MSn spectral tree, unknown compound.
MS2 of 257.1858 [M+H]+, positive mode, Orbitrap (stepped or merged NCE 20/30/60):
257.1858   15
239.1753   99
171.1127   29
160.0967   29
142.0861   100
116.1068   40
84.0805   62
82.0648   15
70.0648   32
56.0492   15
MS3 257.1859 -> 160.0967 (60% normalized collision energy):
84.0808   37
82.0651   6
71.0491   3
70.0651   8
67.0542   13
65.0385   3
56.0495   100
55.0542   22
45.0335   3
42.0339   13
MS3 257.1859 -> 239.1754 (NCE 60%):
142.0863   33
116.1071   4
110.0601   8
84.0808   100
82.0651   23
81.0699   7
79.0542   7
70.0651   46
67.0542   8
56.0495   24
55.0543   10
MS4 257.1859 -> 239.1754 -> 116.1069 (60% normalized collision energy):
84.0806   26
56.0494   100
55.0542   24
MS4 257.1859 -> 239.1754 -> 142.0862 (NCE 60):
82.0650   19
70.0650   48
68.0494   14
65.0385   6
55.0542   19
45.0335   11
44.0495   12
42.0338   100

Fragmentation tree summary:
C13H25N2O3+ -(H2O)-> C13H23N2O2+ -(C7H9NO)-> C6H14NO+
C13H25N2O3+ -(H2O)-> C13H23N2O2+ -(C6H11N)-> C7H12NO2+
Suggest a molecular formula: C13H24N2O3. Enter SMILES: COC1CCCN(C(=O)NCCC2(O)CCC2)C1.
